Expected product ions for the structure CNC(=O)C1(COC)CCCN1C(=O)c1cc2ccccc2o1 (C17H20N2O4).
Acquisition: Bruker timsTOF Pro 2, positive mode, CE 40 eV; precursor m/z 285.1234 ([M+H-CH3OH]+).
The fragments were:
strong (>30%): 145.029 [C9H5O2+]
medium (5-30%): 89.039 [C7H5+] 242.082 [C14H12NO3+]
weak (<5%): 82.065 [C5H8N+] 198.091 [C13H12NO+] 199.100 [C13H13NO+] 226.086 [C14H12NO2+]
Collision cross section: 164.4
